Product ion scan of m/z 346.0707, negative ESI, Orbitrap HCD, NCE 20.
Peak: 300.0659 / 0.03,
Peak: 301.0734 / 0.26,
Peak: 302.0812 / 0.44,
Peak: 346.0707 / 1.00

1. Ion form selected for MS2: [M-H]-
2. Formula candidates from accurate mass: C11H19ClFNO8 (-1.0 ppm), C11H23FNO4PS2 (-3.0 ppm), C20H13NO5 (-4.0 ppm); 51 CHNOPSFCl formulas within 5 ppm
3. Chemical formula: C20H13NO5
4. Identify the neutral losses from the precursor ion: CO2 (carbon dioxide) to 302.0812
5. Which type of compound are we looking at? Organoheterocyclic compounds > Benzopyrans > 1-benzopyrans
6. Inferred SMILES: Nc1ccc2c(c1)C1(OC2=O)c2ccc(O)cc2Oc2cc(O)ccc21
7. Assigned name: 6-Aminofluorescein
